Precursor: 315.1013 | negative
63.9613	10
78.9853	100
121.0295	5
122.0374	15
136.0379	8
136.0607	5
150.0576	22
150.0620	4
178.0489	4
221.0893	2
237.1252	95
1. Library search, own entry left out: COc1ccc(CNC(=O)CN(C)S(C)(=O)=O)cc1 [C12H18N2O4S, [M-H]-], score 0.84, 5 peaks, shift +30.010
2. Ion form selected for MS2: [M-H]-
3. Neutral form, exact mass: 316.1093
4. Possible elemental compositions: C13H20N2O5S (-2.3 ppm), C21H16O3 (-4.3 ppm), C9H16N8O3S (+6.2 ppm), C14H22ClN2O2P (-6.9 ppm); 56 CHNOPSFCl formulas within 10 ppm
5. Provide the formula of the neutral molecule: C13H20N2O5S
6. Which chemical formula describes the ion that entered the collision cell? C13H19N2O5S-
7. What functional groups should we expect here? amide, methoxy, sulfonamide, benzene ring
8. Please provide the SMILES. COc1ccc(CNC(=O)CN(C)S(C)(=O)=O)cc1OC
9. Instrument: Bruker timsTOF Pro 2
10. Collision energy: 20/40/60 eV combined
11. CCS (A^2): 175.7
